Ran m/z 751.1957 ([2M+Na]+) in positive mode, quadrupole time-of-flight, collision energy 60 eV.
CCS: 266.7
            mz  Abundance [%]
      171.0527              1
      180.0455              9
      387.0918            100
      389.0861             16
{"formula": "C16H20N4O2S2", "groups": "amide; methoxy; aniline nitrogen; thioether; benzene ring", "smiles": "COc1ccccc1Nc1nnc(SCC(=O)NC2CCCC2)s1", "name": "N-cyclopentyl-2-({5-[(2-methoxyphenyl)amino]-1,3,4-thiadiazol-2-yl}sulfanyl)acetamide"}
